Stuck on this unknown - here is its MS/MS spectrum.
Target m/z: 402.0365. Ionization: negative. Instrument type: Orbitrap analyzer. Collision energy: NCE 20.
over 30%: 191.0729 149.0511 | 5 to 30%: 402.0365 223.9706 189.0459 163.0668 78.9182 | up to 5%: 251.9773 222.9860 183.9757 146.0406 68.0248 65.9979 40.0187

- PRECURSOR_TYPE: [M-H]-
- Formula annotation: C17H15BrFN5O
- Anyone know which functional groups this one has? amide; aniline nitrogen; benzene ring; aryl fluoride; aryl bromide
- Any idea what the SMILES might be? Cc1ccc(NC(=O)c2nnn(Cc3ccc(F)cc3)c2N)c(Br)c1
